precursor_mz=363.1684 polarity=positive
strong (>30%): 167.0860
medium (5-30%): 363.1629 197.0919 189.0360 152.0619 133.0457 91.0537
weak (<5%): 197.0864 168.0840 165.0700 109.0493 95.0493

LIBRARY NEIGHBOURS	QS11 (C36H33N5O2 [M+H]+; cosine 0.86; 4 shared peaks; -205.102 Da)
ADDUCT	[M+Na]+
FORMULA	C20H24N2O3
FRAGMENTS	167.0860 C13H11+, 95.0493 C6H7O+, 91.0537 C7H7+
DIAGNOSTIC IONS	91.0537 = benzyl/tropylium
GROUPS	amide; benzene ring
SMILES	CC(C)(CNC(=O)COC(c1ccccc1)c1ccccc1)C(N)=O
INSTRUMENT	Bruker timsTOF Pro 2
COLLISION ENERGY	40 eV
CCS	190.8
